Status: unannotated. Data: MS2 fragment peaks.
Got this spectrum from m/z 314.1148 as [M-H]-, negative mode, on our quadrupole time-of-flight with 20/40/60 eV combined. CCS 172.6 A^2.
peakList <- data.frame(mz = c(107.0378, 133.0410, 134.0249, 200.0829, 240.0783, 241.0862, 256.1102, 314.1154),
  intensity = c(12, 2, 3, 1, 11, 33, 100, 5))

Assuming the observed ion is [M-H]-, M is 314.1148 + 1.0073 = 315.1221 Da.
Mass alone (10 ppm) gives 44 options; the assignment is C16H17N3O4, error +0.5 ppm, RDBE 10.
Interpreting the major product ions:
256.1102 C14H14N3O2-, loss of C2H2O2
240.0783 C13H10N3O2-, loss of C3H6O2 (methyl acetate or propionic acid)
107.0378 C6H5NO-, loss of C10H11N2O3
Fragment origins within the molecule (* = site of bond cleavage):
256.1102 *Oc1ccc(N(C)C(=O)c2cnn(C3CC3)c2)cc1
240.0783 *Oc1ccc(N(*)C(=O)c2cnn(C3CC3)c2)cc1
The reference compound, CN(C(=O)c1cnn(C2CC2)c1)c1ccc(OCC(=O)O)cc1, has the formula C16H17N3O4.
